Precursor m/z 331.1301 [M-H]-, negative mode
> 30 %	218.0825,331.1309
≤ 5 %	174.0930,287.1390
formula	C17H20N2O5
fragments	218.0825 C12H12NO3-; 174.0930 C11H12NO-
rdbe	9
groups	carboxylic acid; amide; lactam; benzene ring; morpholine
smiles	c1(CN2CCCC2=O)cccc(C(=O)N2CCOCC2C(=O)O)c1
name	4-{3-[(2-oxopyrrolidin-1-yl)methyl]benzoyl}morpholine-3-carboxylic acid
instrument	Bruker timsTOF Pro 2
collision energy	20 eV
ccs	176.0
